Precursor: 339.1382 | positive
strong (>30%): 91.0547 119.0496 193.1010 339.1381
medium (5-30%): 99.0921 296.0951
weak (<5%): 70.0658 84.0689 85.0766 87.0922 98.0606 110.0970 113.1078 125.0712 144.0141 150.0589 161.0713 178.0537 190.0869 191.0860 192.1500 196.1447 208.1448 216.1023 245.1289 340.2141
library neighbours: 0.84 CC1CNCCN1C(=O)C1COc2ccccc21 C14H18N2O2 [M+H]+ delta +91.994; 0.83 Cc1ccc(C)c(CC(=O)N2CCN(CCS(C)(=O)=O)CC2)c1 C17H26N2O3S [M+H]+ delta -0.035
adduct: [M+H]+
formula: C16H22N2O4S
fragments: 296.0951 C14H18NO4S+; 150.0589 C5H12NO2S+; 119.0496 C8H7O+; 99.0921 C5H11N2+; 91.0547 C7H7+
diagnostic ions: 91.0547 = benzyl/tropylium
smiles: CS(=O)(=O)CCN1CCN(C(=O)C2COc3ccccc32)CC1
name: 1-(2,3-dihydro-1-benzofuran-3-carbonyl)-4-(2-methanesulfonylethyl)piperazine
instrument: Bruker timsTOF Pro 2
collision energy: stepped 20/40/60 eV
ccs: 177.9
